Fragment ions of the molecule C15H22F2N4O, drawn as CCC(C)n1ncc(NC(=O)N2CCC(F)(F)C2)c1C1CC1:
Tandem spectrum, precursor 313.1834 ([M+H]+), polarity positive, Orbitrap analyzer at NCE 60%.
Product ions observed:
57.0697	12	C4H9+
68.0492	22	C4H6N+
86.0398	8	C4H5FN+
88.0555	14	C4H7FN+
95.0602	18
108.0552	9
108.0619	20	C4H8F2N+
122.0348	99
122.0712	9	C6H8N3+
134.0412	16	C5H6F2NO+
150.0663	100	C7H8N3O+
